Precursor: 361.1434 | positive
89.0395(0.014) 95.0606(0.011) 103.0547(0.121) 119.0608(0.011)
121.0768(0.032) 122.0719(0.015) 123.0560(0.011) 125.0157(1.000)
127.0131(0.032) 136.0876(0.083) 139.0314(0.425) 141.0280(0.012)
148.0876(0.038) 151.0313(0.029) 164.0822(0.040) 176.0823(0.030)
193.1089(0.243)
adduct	[M+H]+
candidate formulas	C14H30FO3PS2 (+0.9 ppm), C18H21ClN4O2 (+2.3 ppm), C16H17FN6O3 (+4.2 ppm), C17H25ClO6 (+6.0 ppm), C15H21FN2O7 (+7.9 ppm); 93 CHNOPSFCl formulas within 10 ppm
formula	C18H21ClN4O2
precursor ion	C18H22ClN4O2+
fragments	193.1089 C9H13N4O+; 139.0314 C8H8Cl+; 136.0876 C7H10N3+; 125.0157 C7H6Cl+; 103.0547 C8H7+
smiles	Cc1c(-c2cc(CNC(CCO)c3ccc(Cl)cc3)on2)cnn1C
instrument	Bruker timsTOF Pro 2
collision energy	40 eV
ccs	194.2
